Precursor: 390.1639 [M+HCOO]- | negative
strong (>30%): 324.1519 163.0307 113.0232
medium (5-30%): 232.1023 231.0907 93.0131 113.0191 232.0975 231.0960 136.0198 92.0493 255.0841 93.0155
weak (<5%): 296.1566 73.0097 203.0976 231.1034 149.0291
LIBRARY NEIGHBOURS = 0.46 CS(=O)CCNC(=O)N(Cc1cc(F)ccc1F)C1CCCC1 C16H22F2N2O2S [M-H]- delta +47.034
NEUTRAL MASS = 345.1653
FORMULA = C19H21F2N3O
FRAGMENTS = 324.1519 C19H19FN3O-; 232.1023 C13H13FN2O-; 113.0191 C6H3F2-; 93.0131 C6H2F-; 92.0493 C6H6N-
NAME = 3-cyclopentyl-3-[(2,5-difluorophenyl)methyl]-1-[(pyridin-3-yl)methyl]urea
SMILES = O=C(NCc1cccnc1)N(Cc1cc(F)ccc1F)C1CCCC1
INSTRUMENT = Bruker timsTOF Pro 2
COLLISION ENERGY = 20/40/60 eV combined
CCS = 192.5
